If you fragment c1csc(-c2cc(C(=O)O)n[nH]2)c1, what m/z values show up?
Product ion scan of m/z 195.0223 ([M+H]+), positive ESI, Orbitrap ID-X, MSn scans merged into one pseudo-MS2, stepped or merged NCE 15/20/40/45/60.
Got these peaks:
strong (>30%): 121.0105 122.0057 177.0117 195.0221
medium (5-30%): 68.9792 77.0384 94.9949 97.0105
